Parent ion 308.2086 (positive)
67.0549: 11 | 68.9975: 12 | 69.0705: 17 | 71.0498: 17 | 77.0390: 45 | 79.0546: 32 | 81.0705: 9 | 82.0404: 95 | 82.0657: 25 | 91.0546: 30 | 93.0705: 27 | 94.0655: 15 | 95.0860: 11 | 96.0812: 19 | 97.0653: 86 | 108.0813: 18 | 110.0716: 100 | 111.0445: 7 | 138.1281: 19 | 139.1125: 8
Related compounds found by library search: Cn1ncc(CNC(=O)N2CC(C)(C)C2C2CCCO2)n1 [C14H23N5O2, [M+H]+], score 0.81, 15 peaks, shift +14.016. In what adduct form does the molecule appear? [M+H]+. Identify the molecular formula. C15H25N5O2. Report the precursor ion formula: C15H26N5O2+. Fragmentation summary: 110.0716 C5H8N3+, 97.0653 C6H9O+, 82.0404 C3H4N3+. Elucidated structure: CCn1ncc(CNC(=O)N2CC(C)(C)C2C2CCCO2)n1. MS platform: Bruker timsTOF Pro 2. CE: 60 eV. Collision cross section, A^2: 176.8.
